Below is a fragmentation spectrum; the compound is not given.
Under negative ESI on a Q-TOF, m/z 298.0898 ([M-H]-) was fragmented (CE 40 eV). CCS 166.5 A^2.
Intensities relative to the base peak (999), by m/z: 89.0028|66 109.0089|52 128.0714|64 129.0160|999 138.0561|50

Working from [M-H]-: M = 298.0898 + 1.0073 = 299.0971 Da.
The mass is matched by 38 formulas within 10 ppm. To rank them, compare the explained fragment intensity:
C14H15F2NO4 +0.5 ppm, 100%
C10H14FN7OS +2.1 ppm, 100%
C17H14FNO3 +4.4 ppm, 100%
C12H12F3N5O -7.8 ppm, 100%
C10H11F2N7O2 +9.5 ppm, 100%
C14H15F2NO4 and C17H14FNO3 tie on the fragments. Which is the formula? C14H15F2NO4 (+0.5 ppm, RDBE 7).
Consistent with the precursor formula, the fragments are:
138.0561 C7H8NO2-, loss of C7H6F2O2
129.0160 C6H3F2O-, loss of C8H11NO3
128.0714 C6H10NO2-, loss of C8H4F2O2
109.0089 C6H2FO-, loss of C8H12FNO3
89.0028 C6HO-, loss of C8H13F2NO3
The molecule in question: 1-[2-(2,4-difluorophenoxy)acetamido]cyclopentane-1-carboxylic acid (C14H15F2NO4), SMILES O=C(COc1ccc(F)cc1F)NC1(C(=O)O)CCCC1.
